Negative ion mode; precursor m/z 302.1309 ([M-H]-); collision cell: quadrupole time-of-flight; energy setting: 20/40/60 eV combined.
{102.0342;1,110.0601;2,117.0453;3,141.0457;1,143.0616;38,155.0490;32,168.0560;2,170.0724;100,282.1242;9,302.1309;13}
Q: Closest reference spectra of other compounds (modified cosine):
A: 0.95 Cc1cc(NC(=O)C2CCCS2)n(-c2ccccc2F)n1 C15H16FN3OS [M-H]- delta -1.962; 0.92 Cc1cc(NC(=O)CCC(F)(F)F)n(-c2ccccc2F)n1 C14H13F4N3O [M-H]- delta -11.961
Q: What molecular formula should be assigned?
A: C16H18FN3O2
Q: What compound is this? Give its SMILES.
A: Cc1cc(NC(=O)C2CCOCC2)n(-c2ccccc2F)n1
Q: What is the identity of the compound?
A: N-[1-(2-fluorophenyl)-3-methyl-1H-pyrazol-5-yl]oxane-4-carboxamide
